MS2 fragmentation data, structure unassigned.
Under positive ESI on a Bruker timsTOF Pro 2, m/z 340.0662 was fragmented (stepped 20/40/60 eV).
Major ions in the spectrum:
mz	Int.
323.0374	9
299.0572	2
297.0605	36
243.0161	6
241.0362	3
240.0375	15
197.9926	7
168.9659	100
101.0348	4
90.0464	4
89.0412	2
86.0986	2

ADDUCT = [M+H]+
FORMULA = C14H18BrN3O2
SMILES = NC(=O)NCC(=O)N(Cc1cccc(Br)c1)CC1CC1
NAME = N-[(3-bromophenyl)methyl]-2-(carbamoylamino)-N-(cyclopropylmethyl)acetamide
